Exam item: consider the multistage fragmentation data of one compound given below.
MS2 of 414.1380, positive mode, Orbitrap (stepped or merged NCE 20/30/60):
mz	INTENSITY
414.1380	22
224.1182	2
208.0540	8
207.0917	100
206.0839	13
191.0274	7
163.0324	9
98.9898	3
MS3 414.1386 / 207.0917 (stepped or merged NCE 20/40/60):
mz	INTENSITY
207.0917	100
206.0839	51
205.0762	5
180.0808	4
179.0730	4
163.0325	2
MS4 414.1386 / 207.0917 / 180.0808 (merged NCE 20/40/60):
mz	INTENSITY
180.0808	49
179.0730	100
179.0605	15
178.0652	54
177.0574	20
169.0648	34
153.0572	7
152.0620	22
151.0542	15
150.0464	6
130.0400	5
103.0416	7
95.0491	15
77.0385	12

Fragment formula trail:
C23H20N5OS+, minus C9H9N3OS gives C14H11N2+, minus CHN gives C13H10N+
Q: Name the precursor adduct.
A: [M+H]+
Q: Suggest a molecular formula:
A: C23H19N5OS
Q: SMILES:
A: O=C(Cc1csc(-n2cccc2)n1)NC(c1ccccc1)c1nc2ccccc2[nH]1
